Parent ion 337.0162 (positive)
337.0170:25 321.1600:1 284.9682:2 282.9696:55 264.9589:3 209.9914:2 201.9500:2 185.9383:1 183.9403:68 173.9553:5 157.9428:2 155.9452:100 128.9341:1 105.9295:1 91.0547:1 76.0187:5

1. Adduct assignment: [M+H]+
2. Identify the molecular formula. C12H12BrF3N2O
3. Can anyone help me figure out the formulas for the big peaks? 282.9696 C8H7BrF3N2O+; 183.9403 C6H3BrNO+; 76.0187 C5H2N+
4. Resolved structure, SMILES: Brc1cccnc1C(=O)N(CC1CC1)CC(F)(F)F
5. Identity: 3-bromo-N-(cyclopropylmethyl)-N-(2,2,2-trifluoroethyl)pyridine-2-carboxamide
6. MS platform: Bruker timsTOF Pro 2
7. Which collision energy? stepped 20/40/60 eV
8. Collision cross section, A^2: 158.0
